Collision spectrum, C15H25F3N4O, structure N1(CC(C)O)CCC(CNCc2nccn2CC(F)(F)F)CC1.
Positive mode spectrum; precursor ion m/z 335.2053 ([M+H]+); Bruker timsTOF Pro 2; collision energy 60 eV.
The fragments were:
Medium (5-30%): [80.050,82.065,94.066,108.081,131.042]
Strong (>30%): [96.082,98.097,110.097,151.049,154.123,156.139,163.048]
